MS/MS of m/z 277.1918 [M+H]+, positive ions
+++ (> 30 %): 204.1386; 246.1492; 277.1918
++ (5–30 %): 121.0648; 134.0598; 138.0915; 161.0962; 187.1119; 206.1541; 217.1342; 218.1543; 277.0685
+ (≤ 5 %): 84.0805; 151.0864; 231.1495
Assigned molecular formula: C16H24N2O2. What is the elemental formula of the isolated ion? C16H25N2O2+. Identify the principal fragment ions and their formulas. 246.1492 C15H20NO2+; 218.1543 C14H20NO+; 217.1342 C13H17N2O+; 204.1386 C13H18NO+; 187.1119 C13H15O+; 161.0962 C11H13O+; 134.0598 C8H8NO+; 121.0648 C8H9O+. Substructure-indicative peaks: 84.0805 = tetrahydropyridinium (piperidine type). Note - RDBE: 6. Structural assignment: c1cc(C2C(CNC(C)=O)CCCN2C)ccc1OC. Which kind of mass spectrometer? Orbitrap ID-X. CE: NCE 20%.
